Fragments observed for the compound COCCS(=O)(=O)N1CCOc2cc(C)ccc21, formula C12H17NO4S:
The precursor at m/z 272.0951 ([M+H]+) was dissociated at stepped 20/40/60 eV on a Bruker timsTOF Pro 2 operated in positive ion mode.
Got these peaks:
strong (>30%): 134.0607 [C8H8NO+] 149.0842 [C9H11NO+]
medium (5-30%): 148.0763 [C9H10NO+] 176.1078
weak (<5%): 77.0395 [C6H5+] 79.0550 [C6H7+] 106.0658 [C7H8N+] 107.0496 [C7H7O+] 120.0817 [C8H10N+] 208.1352
